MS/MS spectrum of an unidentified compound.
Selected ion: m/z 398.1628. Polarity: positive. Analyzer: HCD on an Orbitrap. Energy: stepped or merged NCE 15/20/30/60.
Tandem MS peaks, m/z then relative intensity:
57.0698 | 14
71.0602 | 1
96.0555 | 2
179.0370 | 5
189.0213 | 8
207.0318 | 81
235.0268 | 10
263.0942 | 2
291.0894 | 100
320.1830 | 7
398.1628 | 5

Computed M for [M+H]+: 398.1628 - 1.0073 = 397.1555
52 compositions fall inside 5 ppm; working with C22H24ClN3O2 (-0.5 ppm; RDBE 12).
Interpreting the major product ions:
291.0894 C15H16ClN2O2+, loss of C7H9N
235.0268 C11H8ClN2O2+, loss of C11H17N
207.0318 C10H8ClN2O+, loss of C12H17NO
189.0213 C10H6ClN2+, loss of C12H19NO2
179.0370 C9H8ClN2+, loss of C13H17NO2
57.0698 C4H9+, loss of C18H16ClN3O2; butyl cation
Likely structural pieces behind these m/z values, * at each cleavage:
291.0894 *C(=O)CCc1nc2cc(Cl)ccc2n(CC(C)C)c1=O
235.0268 *C(=O)CCc1nc2cc(Cl)ccc2n(*)c1=O
57.0698 *CC(C)C
Match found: C22H24ClN3O2 / Cc1cccc(NC(=O)CCc2nc3cc(Cl)ccc3n(CC(C)C)c2=O)c1
